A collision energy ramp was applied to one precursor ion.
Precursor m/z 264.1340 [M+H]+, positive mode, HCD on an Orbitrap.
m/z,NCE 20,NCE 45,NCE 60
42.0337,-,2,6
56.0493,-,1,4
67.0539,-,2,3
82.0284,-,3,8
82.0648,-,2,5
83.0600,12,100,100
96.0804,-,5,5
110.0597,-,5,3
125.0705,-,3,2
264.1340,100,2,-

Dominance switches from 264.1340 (C13H18N3O3+) to 83.0600 (C4H7N2+) across the collision energy range.
FORMULA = C13H17N3O3
NAME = rac-(2R,3R)-1-cyclopropyl-2-(1-methyl-1H-imidazol-5-yl)-6-oxopiperidine-3-carboxylic acid
SMILES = Cn1cncc1C1C(C(=O)O)CCC(=O)N1C1CC1
